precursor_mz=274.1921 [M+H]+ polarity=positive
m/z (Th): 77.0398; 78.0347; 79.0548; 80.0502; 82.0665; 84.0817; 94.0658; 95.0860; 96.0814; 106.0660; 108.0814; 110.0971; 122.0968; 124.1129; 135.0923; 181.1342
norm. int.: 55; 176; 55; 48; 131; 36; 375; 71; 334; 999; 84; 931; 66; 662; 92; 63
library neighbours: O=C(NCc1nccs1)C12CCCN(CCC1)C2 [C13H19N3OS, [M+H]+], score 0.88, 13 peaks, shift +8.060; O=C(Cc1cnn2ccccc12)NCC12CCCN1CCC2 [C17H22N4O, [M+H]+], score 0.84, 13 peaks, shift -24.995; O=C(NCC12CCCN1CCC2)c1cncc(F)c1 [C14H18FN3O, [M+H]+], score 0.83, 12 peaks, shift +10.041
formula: C16H23N3O
groups: amide; tertiary amine; pyridine; piperidine
smiles: O=C(NCCc1ccccn1)C12CCCN(CCC1)C2
name: N-[2-(pyridin-2-yl)ethyl]-1-azabicyclo[3.3.1]nonane-5-carboxamide
instrument: Bruker timsTOF Pro 2
collision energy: 60 eV
ccs: 168.7
